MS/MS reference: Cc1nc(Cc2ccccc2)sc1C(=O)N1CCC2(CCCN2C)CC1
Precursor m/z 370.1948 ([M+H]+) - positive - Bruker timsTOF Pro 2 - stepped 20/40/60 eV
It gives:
strong (>30%): 216.0486 370.1958
medium (5-30%): 91.0548 188.0538
weak (<5%): 144.0813 147.0266 148.0343 327.1534
Ion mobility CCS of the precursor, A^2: 191.3
